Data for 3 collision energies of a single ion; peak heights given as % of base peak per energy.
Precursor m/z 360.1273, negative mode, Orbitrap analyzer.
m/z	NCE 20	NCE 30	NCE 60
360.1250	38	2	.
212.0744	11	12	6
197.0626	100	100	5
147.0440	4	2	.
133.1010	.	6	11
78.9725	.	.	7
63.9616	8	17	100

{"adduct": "[M-H]-", "formula": "C19H23NO4S", "smiles": "C(=O)(O)C(Cc1ccccc1)NS(=O)(=O)c1c(C)c(C)cc(C)c1C", "name": "((2,3,5,6-tetramethylphenyl)sulfonyl)phenylalanine"}
